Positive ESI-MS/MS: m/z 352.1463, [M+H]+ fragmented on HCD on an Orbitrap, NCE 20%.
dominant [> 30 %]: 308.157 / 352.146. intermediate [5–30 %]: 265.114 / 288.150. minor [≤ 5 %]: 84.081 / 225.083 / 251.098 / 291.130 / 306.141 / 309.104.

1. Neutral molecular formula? C17H19F2N3O3
2. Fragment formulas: 308.157 C16H20F2N3O+, 288.150 C16H19FN3O+, 265.114 C14H15F2N2O+, 251.098 C13H13F2N2O+
3. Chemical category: Quinolines and derivatives / Quinoline carboxylic acids
4. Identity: lomefloxacin
5. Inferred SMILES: c1(F)cc2c(=O)c(C(=O)O)cn(CC)c2c(F)c1N1CCNC(C)C1
